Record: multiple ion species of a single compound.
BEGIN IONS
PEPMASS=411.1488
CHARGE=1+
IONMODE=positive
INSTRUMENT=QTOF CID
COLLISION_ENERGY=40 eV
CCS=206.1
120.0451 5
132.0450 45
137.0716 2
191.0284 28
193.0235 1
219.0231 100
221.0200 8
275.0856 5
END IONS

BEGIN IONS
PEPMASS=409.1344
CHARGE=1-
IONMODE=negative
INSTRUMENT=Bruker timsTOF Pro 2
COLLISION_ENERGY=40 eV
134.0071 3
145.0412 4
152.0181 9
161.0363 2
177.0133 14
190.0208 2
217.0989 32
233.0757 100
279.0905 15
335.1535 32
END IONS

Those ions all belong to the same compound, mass 410.1415 from 411.1488 as [M+H]+; 410.1417 from 409.1344 as [M-H]-.
formula: C21H22N4O3S
fragments: from the [M+H]+ precursor, 275.0856 C14H15N2O2S+, 191.0284 C9H7N2OS+, 132.0450 C8H6NO+, 120.0451 C7H6NO+
smiles: c1cccc2c(=O)n(CC(C)C)c(SCC(=O)Nc3ccc(C(N)=O)cc3)nc12
